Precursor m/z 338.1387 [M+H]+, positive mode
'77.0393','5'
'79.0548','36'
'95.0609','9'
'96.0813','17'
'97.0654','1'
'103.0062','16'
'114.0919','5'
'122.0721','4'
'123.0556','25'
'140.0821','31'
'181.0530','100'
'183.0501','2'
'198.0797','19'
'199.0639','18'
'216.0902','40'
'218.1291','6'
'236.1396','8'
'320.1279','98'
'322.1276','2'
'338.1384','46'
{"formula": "C15H20ClN5O2", "smiles": "Cc1cc(CC(=O)NC2CC(Cn3cc(Cl)cn3)CC2O)n[nH]1", "instrument": "Bruker timsTOF Pro 2", "collision_energy": "20 eV", "ccs": "181.4"}
